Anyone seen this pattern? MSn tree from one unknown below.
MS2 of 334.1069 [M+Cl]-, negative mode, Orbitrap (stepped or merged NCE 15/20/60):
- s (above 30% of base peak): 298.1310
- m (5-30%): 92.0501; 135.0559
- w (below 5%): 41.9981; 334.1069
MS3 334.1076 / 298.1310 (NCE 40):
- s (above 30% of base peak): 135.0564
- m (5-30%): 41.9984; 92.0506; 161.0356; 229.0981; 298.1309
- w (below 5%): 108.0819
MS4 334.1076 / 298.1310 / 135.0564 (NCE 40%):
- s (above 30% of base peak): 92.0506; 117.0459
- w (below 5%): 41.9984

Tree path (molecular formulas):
C15H17ClN5O2-, minus ClH gives C15H16N5O2-, minus C8H9N3O gives C7H7N2O-
Q: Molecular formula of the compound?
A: C15H17N5O2
Q: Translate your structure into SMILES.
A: c1(C(N)=O)ccc(NC(=O)C2CCc3nnn(C)c3C2)cc1
